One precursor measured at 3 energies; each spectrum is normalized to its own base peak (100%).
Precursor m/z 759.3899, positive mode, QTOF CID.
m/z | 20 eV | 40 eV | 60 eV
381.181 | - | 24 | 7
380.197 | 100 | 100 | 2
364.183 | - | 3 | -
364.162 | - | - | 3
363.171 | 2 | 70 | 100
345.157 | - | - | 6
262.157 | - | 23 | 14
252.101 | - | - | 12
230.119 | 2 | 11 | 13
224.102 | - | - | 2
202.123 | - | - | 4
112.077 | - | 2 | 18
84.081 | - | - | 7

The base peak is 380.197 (C22H26N3O3+) when the collision energy is low and 363.171 (C22H23N2O3+) when it is high.
ADDUCT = [2M+H]+
FRAGMENTS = 380.197 C22H26N3O3+; 363.171 C22H23N2O3+; 262.157 C14H20N3O2+; 230.119 C14H16NO2+; 112.077 C6H10NO+
FORMULA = C22H25N3O3
NAME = N-(5-carbamoyl-2-methylphenyl)-1-(2-phenylacetyl)piperidine-3-carboxamide
SMILES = c1ccccc1CC(=O)N1CCCC(C(=O)Nc2cc(C(N)=O)ccc2C)C1
